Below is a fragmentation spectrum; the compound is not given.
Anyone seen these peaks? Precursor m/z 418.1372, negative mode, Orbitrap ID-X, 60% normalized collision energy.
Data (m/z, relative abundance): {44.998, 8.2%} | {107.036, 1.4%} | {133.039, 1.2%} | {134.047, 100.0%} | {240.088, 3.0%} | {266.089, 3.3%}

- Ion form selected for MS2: [M+HCOO]-
- Parent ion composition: C18H20N5O7-
- Major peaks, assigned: 266.089 C10H12N5O4-; 134.047 C5H4N5-
- Precursor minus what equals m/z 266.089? C8H8O3
- Do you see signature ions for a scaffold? 134.047 = deprotonated adenine
- Assigned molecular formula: C17H19N5O5
- What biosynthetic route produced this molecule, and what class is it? Carbohydrates > Nucleosides > Purine nucleos(t)ides
- Propose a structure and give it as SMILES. OCC1OC(n2cnc3c(NCc4ccc(O)cc4)ncnc32)C(O)C1O
- Name: N6-(4-Hydroxybenzyl)-adenosine
- Source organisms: Solanum lycopersicum, Gastrodia elata
